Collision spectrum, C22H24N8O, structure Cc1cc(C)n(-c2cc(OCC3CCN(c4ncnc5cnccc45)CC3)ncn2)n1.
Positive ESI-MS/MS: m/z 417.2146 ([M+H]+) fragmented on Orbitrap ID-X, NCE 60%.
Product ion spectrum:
- over 30%: 159.0663 / 227.1289
- 5 to 30%: 69.0697 / 79.0541 / 81.0697 / 97.0759 / 147.0664 / 173.0821 / 191.0924 / 199.0976
- up to 5%: 130.0399 / 132.0555 / 146.0711 / 171.0662 / 182.0713 / 185.0820 / 210.1027
